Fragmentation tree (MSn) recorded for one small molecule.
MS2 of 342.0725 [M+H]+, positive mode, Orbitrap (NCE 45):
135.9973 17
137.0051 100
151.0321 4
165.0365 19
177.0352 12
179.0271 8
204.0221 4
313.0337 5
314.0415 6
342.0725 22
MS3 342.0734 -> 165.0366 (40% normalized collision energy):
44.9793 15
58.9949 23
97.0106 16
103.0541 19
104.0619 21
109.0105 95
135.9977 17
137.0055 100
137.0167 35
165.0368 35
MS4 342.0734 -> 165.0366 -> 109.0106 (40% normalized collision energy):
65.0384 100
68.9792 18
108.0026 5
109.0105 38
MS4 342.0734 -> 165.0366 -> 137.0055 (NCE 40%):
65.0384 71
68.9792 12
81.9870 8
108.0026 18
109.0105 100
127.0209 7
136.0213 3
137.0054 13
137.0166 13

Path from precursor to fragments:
C17H16N3OS2+ -(C8H7N3S)-> C9H9OS+ -(C3H4O)-> C6H5S+
C17H16N3OS2+ -(C8H7N3S)-> C9H9OS+ -(C2H4)-> C7H5OS+
Formula: C17H15N3OS2
Smiles: CCSc1ccc(C(=O)Nc2nc(-c3cccnc3)cs2)cc1
